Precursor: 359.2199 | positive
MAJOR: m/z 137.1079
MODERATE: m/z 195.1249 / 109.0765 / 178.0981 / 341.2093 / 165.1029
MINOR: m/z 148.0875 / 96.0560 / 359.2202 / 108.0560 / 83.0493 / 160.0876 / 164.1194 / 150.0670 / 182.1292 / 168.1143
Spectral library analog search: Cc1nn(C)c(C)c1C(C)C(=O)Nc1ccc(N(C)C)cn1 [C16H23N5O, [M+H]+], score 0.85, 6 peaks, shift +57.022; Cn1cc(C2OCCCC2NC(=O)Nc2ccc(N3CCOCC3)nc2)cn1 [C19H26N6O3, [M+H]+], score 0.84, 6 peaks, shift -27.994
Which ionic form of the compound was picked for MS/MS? [M+H]+
Computed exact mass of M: 358.2117
MolecularFormula: C18H26N6O2
Annotated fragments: 341.2093 C18H25N6O+; 195.1249 C9H15N4O+; 178.0981 C9H12N3O+; 165.1029 C9H13N2O+; 148.0875 C8H10N3+; 137.1079 C8H13N2+; 109.0765 C6H9N2+; 96.0560 C4H6N3+
Key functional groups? amide; pyrazole; pyrimidine
Can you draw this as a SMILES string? CCn1nc(C)c(CC(=O)NC2CCOCC2Nc2ccncn2)c1C
Proper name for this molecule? 2-(1-ethyl-3,5-dimethyl-1H-pyrazol-4-yl)-N-[(3S,4S)-3-[(pyrimidin-4-yl)amino]oxan-4-yl]acetamide
Instrument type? Bruker timsTOF Pro 2
CE: 40 eV
CCS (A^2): 186.0
